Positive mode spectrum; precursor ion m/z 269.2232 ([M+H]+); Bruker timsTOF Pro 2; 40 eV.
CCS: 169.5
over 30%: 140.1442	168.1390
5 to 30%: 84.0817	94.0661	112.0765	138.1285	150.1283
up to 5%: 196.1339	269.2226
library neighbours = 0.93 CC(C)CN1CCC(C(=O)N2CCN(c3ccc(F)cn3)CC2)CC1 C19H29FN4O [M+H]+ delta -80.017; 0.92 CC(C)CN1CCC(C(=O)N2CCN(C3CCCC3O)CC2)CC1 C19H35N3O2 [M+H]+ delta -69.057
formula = C15H28N2O2
fragments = 168.1390 C10H18NO+; 140.1442 C9H18N+; 112.0765 C6H10NO+; 94.0661 C6H8N+; 84.0817 C5H10N+
smiles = CC(C)CN1CCC(C(=O)NCC2CCCO2)CC1
